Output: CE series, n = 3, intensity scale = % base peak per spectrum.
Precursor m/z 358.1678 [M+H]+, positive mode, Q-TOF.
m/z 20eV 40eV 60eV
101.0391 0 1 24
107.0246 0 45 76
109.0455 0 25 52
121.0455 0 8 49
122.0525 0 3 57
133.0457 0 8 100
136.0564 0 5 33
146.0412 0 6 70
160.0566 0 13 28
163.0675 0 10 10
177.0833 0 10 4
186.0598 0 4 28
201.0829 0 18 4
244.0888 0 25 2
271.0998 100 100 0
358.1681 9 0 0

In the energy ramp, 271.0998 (C14H12FN4O+) starts as the base peak and 133.0457 (C9H6F+) ends as it.
Which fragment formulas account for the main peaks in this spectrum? 271.0998 C14H12FN4O+; 177.0833 C10H10FN2+; 160.0566 C10H7FN+; 146.0412 C9H5FN+; 136.0564 C8H7FN+; 133.0457 C9H6F+; 122.0525 C8H7F+; 121.0455 C8H6F+
MolecularFormula: C18H20FN5O2
SMILES: Cc1noc2ncnc(NCC(c3ccc(F)cc3)N3CCOCC3)c12
Common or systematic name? N-[2-(4-fluorophenyl)-2-(morpholin-4-yl)ethyl]-3-methyl-[1,2]oxazolo[5,4-d]pyrimidin-4-amine
